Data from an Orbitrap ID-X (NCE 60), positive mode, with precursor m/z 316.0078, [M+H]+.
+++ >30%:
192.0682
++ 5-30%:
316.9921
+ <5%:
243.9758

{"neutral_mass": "315.0007", "formula": "C14H10BrN3O", "smiles": "NC(=O)c1cccc2cn(-c3ccc(Br)cc3)nc12"}
